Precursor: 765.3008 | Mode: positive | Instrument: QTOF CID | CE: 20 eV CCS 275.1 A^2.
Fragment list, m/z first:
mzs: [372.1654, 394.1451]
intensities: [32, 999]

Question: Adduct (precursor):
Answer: [2M+Na]+
Question: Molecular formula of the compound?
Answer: C21H25NO3S
